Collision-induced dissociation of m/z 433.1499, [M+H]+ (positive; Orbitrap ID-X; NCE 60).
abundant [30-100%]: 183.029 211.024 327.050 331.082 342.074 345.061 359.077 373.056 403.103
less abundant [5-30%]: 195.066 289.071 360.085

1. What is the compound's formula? C22H24O9
2. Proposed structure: COc1cc(-c2oc3c(OC)c(OC)cc(OC)c3c(=O)c2OC)cc(OC)c1OC
3. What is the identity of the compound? Hibiscetin heptamethyl ether
4. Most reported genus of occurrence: Murraya
